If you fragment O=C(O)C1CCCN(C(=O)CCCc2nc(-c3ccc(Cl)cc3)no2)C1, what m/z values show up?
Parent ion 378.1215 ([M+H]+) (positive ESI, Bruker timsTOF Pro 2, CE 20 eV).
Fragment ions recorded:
130.0870,115
198.1130,107
207.0328,65
221.0482,118
226.1083,417
249.0429,662
360.1117,41
378.1218,999
